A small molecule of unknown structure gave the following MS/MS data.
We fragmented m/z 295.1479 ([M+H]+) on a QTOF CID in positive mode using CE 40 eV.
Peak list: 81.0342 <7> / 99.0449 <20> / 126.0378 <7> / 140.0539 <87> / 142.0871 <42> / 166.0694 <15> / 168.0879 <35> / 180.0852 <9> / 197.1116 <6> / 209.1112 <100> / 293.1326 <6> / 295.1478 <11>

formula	C15H22N2O2S
groups	carboxylic acid; tertiary amine; piperidine; thiazole
smiles	C1CC(c2nc(C)c(C)s2)CN(CC2(C(=O)O)CC2)C1
